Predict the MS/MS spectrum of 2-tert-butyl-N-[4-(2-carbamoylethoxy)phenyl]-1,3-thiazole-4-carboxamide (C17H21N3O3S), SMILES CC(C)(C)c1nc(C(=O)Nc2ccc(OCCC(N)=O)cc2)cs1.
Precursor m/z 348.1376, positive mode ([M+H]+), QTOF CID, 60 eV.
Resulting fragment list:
M/Z	int
83.991	0.13
111.986	0.33
168.049	1.00
176.017	0.06
229.044	0.05
243.059	0.11
244.066	0.09
259.091	0.12
